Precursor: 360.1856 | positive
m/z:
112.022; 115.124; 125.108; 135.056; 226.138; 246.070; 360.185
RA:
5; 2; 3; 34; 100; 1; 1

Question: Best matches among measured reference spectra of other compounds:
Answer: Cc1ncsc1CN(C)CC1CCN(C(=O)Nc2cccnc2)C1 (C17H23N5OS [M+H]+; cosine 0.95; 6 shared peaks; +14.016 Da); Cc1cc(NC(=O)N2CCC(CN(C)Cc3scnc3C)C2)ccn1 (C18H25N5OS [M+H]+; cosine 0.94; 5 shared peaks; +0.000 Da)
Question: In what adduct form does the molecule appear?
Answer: [M+H]+
Question: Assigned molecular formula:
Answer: C18H25N5OS
Question: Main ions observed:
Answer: 226.138 C11H20N3S+, 135.056 C7H7N2O+, 125.108 C7H13N2+, 112.022 C5H6NS+
Question: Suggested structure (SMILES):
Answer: Cc1ccc(NC(=O)N2CCC(CN(C)Cc3scnc3C)C2)cn1
Question: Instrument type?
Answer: Bruker timsTOF Pro 2
Question: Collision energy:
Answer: 20 eV
Question: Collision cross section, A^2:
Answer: 182.7
